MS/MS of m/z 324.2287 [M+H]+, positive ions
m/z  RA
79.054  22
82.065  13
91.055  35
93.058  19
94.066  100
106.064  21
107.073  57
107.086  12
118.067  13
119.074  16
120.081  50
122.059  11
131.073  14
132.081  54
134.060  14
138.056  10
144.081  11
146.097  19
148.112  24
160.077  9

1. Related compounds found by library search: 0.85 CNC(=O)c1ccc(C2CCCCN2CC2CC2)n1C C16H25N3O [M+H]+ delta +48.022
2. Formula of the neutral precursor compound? C17H29N3O3
3. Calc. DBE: 5
4. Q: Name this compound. 5-[1-(3-ethoxy-2-hydroxypropyl)piperidin-2-yl]-N,1-dimethyl-1H-pyrrole-2-carboxamide
5. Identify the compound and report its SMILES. CCOCC(O)CN1CCCCC1c1ccc(C(=O)NC)n1C
6. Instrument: Bruker timsTOF Pro 2
7. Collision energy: 60 eV
8. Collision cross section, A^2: 177.6
